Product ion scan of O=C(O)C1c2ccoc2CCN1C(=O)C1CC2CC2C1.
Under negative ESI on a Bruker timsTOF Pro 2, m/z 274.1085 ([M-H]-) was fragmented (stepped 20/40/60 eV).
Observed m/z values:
274.1085(3) = C15H16NO4-, 230.1185(100) = C14H16NO2-, 203.1068(2) = C13H15O2-, 124.0761(3) = C7H10NO-, 122.0605(7) = C7H8NO-, 120.0450(12) = C7H6NO-, 93.0344(3) = C6H5O-
